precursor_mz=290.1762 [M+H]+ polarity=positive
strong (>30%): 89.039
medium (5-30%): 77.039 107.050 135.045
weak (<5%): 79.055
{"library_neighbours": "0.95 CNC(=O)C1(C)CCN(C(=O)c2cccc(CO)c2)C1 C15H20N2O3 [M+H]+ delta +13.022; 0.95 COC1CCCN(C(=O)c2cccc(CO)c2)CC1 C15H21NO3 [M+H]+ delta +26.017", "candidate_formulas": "C17H23NO3 (+3.9 ppm), C15H25F2NS (+4.7 ppm), C14H27NO3S (-7.8 ppm); 12 CHNOPSFCl formulas within 10 ppm", "formula": "C17H23NO3", "diagnostic_ions": "77.039 = phenyl", "smiles": "C(O)c1cccc(C(=O)N2CCC(C3CCCO3)CC2)c1", "instrument": "Bruker timsTOF Pro 2", "collision_energy": "60 eV"}
